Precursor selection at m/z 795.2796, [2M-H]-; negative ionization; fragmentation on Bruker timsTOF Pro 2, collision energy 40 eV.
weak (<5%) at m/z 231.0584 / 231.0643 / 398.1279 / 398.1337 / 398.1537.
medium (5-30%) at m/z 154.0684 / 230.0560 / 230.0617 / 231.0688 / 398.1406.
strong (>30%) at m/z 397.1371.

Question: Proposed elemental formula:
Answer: C17H26N4O3S2
Question: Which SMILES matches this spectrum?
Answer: CC(C)(C)c1csc(CCNS(=O)(=O)c2cnn(C3CCOCC3)c2)n1
Question: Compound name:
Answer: N-[2-(4-tert-butyl-1,3-thiazol-2-yl)ethyl]-1-(oxan-4-yl)-1H-pyrazole-4-sulfonamide
